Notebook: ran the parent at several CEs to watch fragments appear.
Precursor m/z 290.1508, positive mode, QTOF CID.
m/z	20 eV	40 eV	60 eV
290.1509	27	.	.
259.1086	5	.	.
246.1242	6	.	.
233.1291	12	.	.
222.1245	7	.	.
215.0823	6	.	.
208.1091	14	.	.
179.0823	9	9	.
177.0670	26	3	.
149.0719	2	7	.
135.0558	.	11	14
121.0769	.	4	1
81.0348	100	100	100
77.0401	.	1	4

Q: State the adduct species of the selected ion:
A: [M+H]+
Q: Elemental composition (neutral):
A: C15H19N3O3
Q: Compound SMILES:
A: O=C(c1n[nH]c2c1CC(C)OC2C)N(C)Cc1ccoc1
